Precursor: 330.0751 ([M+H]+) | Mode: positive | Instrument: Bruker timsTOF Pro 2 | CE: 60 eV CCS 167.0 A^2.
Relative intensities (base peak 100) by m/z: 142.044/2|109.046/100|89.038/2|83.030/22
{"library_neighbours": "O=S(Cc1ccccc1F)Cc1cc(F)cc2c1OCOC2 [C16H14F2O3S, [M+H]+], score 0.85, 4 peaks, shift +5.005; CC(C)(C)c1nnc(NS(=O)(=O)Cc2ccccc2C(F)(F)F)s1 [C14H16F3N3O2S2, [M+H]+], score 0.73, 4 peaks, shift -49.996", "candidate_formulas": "C13H16FN3O2S2 (+3.1 ppm), C9H12F4N5O2P (+4.1 ppm), C10H20NO7PS (-6.0 ppm), C16H15N3OS2 (+6.6 ppm); 81 CHNOPSFCl formulas within 10 ppm", "formula": "C13H16FN3O2S2", "fragments": "109.046 C7H6F+", "smiles": "CC(C)(C)c1nnc(NS(=O)(=O)Cc2cccc(F)c2)s1"}
